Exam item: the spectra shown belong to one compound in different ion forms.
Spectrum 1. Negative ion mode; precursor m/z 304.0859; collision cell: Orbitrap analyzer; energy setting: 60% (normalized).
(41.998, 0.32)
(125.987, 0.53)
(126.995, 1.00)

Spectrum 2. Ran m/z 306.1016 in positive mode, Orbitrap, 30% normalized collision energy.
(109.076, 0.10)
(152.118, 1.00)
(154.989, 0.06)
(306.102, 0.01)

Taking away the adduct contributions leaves 305.0932 from 304.0859 as [M-H]-; 305.0943 from 306.1016 as [M+H]+.
{"formula": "C15H16ClN3O2", "fragments": "from the [M+H]+ precursor, 154.989 C7H4ClO2+, 152.118 C8H14N3+, 109.076 C6H9N2+", "smiles": "Cn1ncc2c1CCCN(C(=O)c1ccc(Cl)cc1O)C2"}
